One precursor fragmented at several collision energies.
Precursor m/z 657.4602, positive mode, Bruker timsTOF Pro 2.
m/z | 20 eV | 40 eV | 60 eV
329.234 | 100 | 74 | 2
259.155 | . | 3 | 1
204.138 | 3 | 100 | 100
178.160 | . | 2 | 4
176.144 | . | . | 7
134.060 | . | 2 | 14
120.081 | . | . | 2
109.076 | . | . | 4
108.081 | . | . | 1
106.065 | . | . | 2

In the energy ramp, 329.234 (C19H29N4O+) starts as the base peak and 204.138 (C13H18NO+) ends as it.
1. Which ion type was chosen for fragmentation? [2M+H]+
2. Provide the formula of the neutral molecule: C19H28N4O
3. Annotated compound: 3-[(2,2-dimethylpropyl)amino]-2-methyl-N-[2-(1-methyl-1H-pyrazol-4-yl)ethyl]benzamide
4. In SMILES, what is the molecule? Cc1c(NCC(C)(C)C)cccc1C(=O)NCCc1cnn(C)c1
